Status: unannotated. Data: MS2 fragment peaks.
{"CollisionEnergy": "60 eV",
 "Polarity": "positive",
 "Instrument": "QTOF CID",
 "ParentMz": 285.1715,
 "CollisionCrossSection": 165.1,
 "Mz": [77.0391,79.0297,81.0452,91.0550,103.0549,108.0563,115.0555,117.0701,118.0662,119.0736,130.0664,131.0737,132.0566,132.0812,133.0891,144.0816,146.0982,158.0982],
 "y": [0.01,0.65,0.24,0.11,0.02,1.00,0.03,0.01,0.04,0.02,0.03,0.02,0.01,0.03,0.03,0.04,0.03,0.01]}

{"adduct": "[M+H]+", "neutral_mass": "284.1637", "precursor_ion": "C16H21N4O+", "fragments": "108.0563 C5H6N3+, 81.0452 C4H5N2+, 79.0297 C4H3N2+", "diagnostic_ions": "91.0550 = benzyl/tropylium", "formula": "C16H20N4O", "rdbe": "9", "groups": "tertiary amine, aniline nitrogen, benzene ring, morpholine", "smiles": "c1(NCC2OCCN(C)C2c2ccccc2)cnccn1"}
